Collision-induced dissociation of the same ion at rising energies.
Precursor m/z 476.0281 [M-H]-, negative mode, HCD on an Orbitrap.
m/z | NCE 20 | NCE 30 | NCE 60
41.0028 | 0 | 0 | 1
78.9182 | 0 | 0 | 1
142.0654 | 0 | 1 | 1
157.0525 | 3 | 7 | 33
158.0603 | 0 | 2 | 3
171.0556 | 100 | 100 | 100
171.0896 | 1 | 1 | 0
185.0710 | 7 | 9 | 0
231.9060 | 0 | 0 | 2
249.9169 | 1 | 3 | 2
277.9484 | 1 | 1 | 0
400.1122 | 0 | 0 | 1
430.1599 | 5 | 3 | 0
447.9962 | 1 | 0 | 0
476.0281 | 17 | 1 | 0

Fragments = 171.0556 C10H7N2O-
Formula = C20H20BrN3O4S
Smiles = C(CNS(=O)(=O)c1cc(Br)ccc1OCC)n1nc(-c2ccccc2)ccc1=O
